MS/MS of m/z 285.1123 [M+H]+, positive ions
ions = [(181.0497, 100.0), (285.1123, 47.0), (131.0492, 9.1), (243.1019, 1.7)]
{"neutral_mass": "284.1049", "candidate_formulas": "C17H16O4 (+0.6 ppm), C10H13F5N4 (-3.6 ppm), C18H12N4 (-4.1 ppm); 16 CHNOPSFCl formulas within 5 ppm", "formula": "C17H16O4", "fragments": "181.0497 C9H9O4+, 131.0492 C9H7O+", "np_class": "Shikimates and Phenylpropanoids > Flavonoids", "smiles": "COc1cc(O)c(C(=O)C=Cc2ccccc2)c(OC)c1", "name": "Flavokawain b", "reported_from": "Piper methysticum, Piper majusculum, Persicaria ferruginea and 12 more", "instrument": "Orbitrap ID-X", "collision_energy": "20% (normalized)"}
